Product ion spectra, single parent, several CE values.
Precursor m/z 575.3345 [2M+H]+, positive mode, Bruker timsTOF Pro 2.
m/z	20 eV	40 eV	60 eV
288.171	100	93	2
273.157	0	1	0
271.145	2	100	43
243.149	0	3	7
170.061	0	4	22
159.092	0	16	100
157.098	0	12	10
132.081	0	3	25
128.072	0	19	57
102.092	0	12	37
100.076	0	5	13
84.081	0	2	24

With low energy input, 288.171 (C16H22N3O2+) is the prominent product ion; with high energy input, 159.092 (C10H11N2+) is.
1. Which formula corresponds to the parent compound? C16H21N3O2
2. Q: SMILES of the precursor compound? c12ccccc1c(CC(N)C(=O)N1CCCC(O)C1)c[nH]2
